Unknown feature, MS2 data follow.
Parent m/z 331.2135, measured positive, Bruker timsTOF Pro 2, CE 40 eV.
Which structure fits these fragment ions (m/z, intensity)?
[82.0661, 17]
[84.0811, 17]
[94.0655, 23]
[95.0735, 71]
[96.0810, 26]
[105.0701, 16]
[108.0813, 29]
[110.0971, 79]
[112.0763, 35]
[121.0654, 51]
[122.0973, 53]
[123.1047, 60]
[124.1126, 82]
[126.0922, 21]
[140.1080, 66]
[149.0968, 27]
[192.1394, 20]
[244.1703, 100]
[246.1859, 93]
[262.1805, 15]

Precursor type [M+H]+; M(neutral) = 331.2135 - 1.0073 = 330.2062 Da.
Only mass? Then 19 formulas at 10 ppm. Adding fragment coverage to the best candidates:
C15H27FN4O3 -1.5 ppm, 97%
C18H26N4O2 +2.0 ppm, 98%
C16H31N2O3P -3.0 ppm, 75%
C11H23FN10O +6.6 ppm, 98%
C15H30N4O2S -8.2 ppm, 75%
Result: C18H26N4O2 (+2.0 ppm, RDBE 8). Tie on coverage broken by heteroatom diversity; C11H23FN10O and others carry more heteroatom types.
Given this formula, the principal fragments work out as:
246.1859 C16H24NO+, loss of C2H3N3O
244.1703 C16H22NO+, loss of C2H5N3O
140.1080 C8H14NO+, loss of C10H13N3O
124.1126 C8H14N+, loss of C10H13N3O2
123.1047 C8H13N+, loss of C10H14N3O2
122.0973 C8H12N+, loss of C10H15N3O2
121.0654 C8H9O+, loss of C10H18N4O
110.0971 C7H12N+, loss of C11H15N3O2
95.0735 C6H9N+, loss of C12H18N3O2
Fragment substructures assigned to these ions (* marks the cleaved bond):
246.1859 *CC1(*)CCCN(CCOc2cccc(CC)c2)C1
244.1703 *CC1(*)CCCN(CCOc2cccc(CC)c2)C1
140.1080 *CCN1CCCC(O)(C*)C1
121.0654 *Oc1cccc(CC)c1
Output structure CCc1cccc(OCCN2CCCC(O)(Cn3ccnn3)C2)c1, formula C18H26N4O2.
